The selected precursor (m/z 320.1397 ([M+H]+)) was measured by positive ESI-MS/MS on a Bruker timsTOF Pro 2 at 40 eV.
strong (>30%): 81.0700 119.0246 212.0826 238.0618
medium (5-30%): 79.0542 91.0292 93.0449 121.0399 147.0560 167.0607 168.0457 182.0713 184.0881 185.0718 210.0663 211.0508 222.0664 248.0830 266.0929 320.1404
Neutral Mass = 319.1321
Precursor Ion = C19H18N3O2+
Fragments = 266.0929 C15H12N3O2+; 248.0830 C15H10N3O+; 238.0618 C13H8N3O2+; 212.0826 C12H10N3O+; 119.0246 C6H3N2O+; 93.0449 C5H5N2+; 81.0700 C6H9+; 79.0542 C6H7+
Formula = C19H17N3O2
Rdbe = 13
Groups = amide, nitrile, benzene ring, pyridine
Smiles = N#Cc1ccccc1Oc1ccc(NC(=O)C2CC=CCC2)cn1
